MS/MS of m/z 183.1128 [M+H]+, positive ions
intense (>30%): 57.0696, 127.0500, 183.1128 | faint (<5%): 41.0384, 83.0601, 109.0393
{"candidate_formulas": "C9H14N2O2 (0.0 ppm), C4H15ClN6 (+4.7 ppm)", "formula": "C9H14N2O2", "fragments": "127.0500 C5H7N2O2+; 83.0601 C4H7N2+; 57.0696 C4H9+", "rdbe": "4", "smiles": "Cc1c(C(=O)O)cnn1CC(C)C", "instrument": "Orbitrap ID-X", "collision_energy": "NCE 20%"}
